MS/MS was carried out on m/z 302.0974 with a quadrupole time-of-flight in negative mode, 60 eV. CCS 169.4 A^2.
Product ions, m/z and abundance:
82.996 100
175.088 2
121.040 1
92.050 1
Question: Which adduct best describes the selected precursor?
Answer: [M-H]-
Question: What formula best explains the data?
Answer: C15H17N3O2S
Question: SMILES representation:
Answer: O=C(NC1CCN(C(=O)c2cc[nH]c2)CC1)c1ccsc1
Question: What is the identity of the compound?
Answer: N-[1-(1H-pyrrole-3-carbonyl)piperidin-4-yl]thiophene-3-carboxamide
